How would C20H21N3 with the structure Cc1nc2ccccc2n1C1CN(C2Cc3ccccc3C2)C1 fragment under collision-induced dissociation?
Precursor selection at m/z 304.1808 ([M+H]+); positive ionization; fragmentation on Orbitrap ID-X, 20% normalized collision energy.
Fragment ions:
m/z 56.0494 <0.12>(C3H6N+) 117.0698 <0.55>(C9H9+) 145.0760 <0.03>(C9H9N2+) 172.1121 <1.00>(C12H14N+) 304.1810 <0.45>(C20H22N3+)
